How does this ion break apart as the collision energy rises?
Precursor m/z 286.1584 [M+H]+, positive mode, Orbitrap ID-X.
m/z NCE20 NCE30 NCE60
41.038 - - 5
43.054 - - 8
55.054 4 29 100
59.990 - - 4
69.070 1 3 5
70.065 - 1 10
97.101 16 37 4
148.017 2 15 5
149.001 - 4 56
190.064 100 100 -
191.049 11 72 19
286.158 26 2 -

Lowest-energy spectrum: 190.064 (C6H12N3O2S+) on top. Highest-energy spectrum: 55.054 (C4H7+) on top.
{"fragments": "190.064 C6H12N3O2S+; 148.017 C3H6N3O2S+; 97.101 C7H13+; 70.065 C4H8N+; 55.054 C4H7+", "formula": "C13H23N3O2S", "smiles": "CC(C)n1cnc(S(=O)(=O)NC2CCCC2(C)C)c1"}
